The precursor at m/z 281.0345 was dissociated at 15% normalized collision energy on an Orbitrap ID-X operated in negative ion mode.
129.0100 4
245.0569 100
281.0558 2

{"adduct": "[M+Cl]-", "formula": "C9H11FN2O5", "precursor_ion": "C9H11ClFN2O5-", "fragments": "245.0569 C9H10FN2O5-, 129.0100 C4H2FN2O2-", "class": "5-deoxyribonucleosides", "smiles": "CC1OC(n2cc(F)c(=O)[nH]c2=O)C(O)C1O", "name": "doxifluridine"}
